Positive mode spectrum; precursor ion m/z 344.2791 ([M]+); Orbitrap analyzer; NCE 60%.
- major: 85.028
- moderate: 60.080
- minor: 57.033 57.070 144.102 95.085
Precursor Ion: C19H38NO4+
Fragments: 85.028 C4H5O2+, 60.080 C3H10N+, 57.070 C4H9+, 57.033 C3H5O+
Formula: C19H38NO4+
Class: Fatty acid esters
Name: Lauroylcarnitine
Smiles: CCCCCCCCCCCC(=O)OC(CC(=O)O)C[N+](C)(C)C
